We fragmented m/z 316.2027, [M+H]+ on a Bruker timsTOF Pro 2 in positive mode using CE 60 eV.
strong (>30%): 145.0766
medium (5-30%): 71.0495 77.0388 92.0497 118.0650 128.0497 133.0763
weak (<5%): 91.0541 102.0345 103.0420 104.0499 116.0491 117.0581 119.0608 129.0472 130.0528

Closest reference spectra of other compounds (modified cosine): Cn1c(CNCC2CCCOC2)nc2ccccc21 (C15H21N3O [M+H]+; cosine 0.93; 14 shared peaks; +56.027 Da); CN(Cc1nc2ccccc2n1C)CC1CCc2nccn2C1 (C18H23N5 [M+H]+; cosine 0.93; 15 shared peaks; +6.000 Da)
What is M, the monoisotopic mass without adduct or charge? 315.1947
Give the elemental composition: C18H25N3O2
Which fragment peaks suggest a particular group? 77.0388 = phenyl
Annotated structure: CCC1OCCCC1C(=O)N(C)Cc1nc2ccccc2n1C
